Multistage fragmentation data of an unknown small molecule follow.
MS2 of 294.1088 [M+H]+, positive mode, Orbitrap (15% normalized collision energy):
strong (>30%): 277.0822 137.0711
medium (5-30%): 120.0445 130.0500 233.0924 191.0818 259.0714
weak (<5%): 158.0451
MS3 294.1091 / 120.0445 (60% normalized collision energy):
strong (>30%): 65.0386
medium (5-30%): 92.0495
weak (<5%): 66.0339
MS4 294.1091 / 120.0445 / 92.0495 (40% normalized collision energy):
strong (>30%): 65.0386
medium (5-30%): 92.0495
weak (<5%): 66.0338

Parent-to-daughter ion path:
C13H16N3O5+, minus C6H10N2O4 gives C7H6NO+, minus CO gives C6H6N+
Give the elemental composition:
C13H15N3O5
Classification:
Benzene and substituted derivatives
What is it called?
3-[[1-(2-carbamoylanilino)-1-oxopropan-2-yl]amino]-3-oxopropanoic acid
Tentative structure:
CC(NC(=O)CC(=O)O)C(=O)Nc1ccccc1C(N)=O
